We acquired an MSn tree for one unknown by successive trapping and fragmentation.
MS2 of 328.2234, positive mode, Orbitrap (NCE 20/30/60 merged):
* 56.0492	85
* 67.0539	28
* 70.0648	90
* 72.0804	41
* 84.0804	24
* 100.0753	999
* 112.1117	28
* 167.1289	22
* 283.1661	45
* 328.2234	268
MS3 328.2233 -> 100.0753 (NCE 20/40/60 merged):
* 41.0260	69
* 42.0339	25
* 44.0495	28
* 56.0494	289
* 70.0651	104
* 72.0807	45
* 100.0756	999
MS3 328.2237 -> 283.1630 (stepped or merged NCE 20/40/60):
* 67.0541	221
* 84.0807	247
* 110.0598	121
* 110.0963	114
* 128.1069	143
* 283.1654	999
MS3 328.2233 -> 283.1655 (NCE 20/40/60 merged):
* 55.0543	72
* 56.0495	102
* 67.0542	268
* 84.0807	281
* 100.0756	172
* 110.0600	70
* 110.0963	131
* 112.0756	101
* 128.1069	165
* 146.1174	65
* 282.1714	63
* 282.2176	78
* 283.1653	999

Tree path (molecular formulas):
C16H30N3O4+ -(C11H20N2O3)-> C5H10NO+
C16H30N3O4+ -(C2H7N)-> C14H23N2O4+
C16H30N3O4+ -(C2H7N)-> C14H23N2O4+
- Fragmented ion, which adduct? [M+H]+
- Which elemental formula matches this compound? C16H29N3O4
- Which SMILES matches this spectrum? N1(CC(=O)N2CCN(C(CC(C)C)C(=O)O)CC2)CCOCC1
